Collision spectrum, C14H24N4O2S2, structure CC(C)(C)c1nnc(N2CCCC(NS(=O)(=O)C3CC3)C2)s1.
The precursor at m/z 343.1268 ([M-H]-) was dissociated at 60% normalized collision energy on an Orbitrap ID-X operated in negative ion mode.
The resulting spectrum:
- above 30% of base peak: 120.0117; 105.0009
- 5-30%: 174.0790; 79.9806; 63.9619; 57.9753
